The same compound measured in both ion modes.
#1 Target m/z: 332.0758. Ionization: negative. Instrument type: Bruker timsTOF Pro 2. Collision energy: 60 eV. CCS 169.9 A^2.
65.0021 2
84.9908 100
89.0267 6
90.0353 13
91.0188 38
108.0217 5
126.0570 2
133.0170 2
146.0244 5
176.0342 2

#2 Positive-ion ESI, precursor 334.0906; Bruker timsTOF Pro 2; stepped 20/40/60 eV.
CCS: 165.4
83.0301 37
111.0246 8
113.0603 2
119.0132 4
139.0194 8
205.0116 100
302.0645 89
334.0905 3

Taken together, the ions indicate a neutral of 333.0831 from 332.0758 as [M-H]-; 333.0833 from 334.0906 as [M+H]+.
{"formula": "C14H14F3NO5", "fragments": "from the [M-H]- precursor, 146.0244 C8H4NO2-, 91.0188 C6H3O-, 90.0353 C6H4N-, 89.0267 C6H3N-, 84.9908 CF3O-", "smiles": "COC(=O)C1(CNC(=O)c2cccc(O)c2OC(F)(F)F)CC1", "name": "methyl 1-({[3-hydroxy-2-(trifluoromethoxy)phenyl]formamido}methyl)cyclopropane-1-carboxylate"}
